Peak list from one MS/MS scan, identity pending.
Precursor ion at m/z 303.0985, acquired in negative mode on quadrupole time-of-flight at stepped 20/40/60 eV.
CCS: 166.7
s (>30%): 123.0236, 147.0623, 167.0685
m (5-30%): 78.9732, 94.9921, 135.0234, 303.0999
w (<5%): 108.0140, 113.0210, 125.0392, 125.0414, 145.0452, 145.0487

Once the [M-H]- adduct is accounted for, M = 303.0985 + 1.0073 = 304.1058 Da.
50 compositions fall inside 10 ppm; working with C13H18F2N2O2S (+0.2 ppm; RDBE 5).
Assign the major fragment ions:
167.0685 C10H9F2-, loss of C3H8N2O2S
135.0234 C3H7N2O2S-, loss of C10H10F2
123.0236 C2H7N2O2S-, loss of C11H10F2
94.9921 H3N2O2S-, loss of C13H14F2
78.9732 HNO2S-, loss of C13H16F2N
Matched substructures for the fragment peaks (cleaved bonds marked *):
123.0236 *N(*)S(=O)(=O)NCC
78.9732 *NS(*)(=O)=O
Result: 3-(2,5-difluorophenyl)-N-ethylpiperidine-1-sulfonamide | C13H18F2N2O2S | CCNS(=O)(=O)N1CCCC(c2cc(F)ccc2F)C1
